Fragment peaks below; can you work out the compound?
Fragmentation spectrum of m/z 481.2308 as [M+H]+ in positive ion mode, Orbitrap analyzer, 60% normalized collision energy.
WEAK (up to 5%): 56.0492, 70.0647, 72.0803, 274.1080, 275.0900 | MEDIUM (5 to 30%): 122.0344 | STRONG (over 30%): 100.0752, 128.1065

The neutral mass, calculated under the [M+H]+ assumption, is 481.2308 - 1.0073 = 480.2235 Da.
Mass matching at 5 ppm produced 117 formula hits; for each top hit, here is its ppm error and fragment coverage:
C25H31F3N2O4 -0.1 ppm, 100%
C23H28N8O4 +0.4 ppm, 100%
C17H34Cl2N10O2 -1.7 ppm, 100%
Candidate C23H28N8O4 preferred (+0.4 ppm, RDBE 14); candidates such as C25H31F3N2O4 achieve the same coverage only with more heteroatom kinds.
Assigned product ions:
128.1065 C7H14NO+, loss of C16H15N7O3
122.0344 C5H4N3O+, loss of C18H25N5O3
100.0752 C5H10NO+, loss of C18H19N7O3; methylene-morpholinium
70.0647 C4H8N+, loss of C19H21N7O4
Verdict: Copanlisib, formula C23H28N8O4, SMILES COc1c(OCCCN2CCOCC2)ccc2c3n(c(=NC(=O)c4cnc(N)nc4)nc12)CCN3.
What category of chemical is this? Benzodiazines
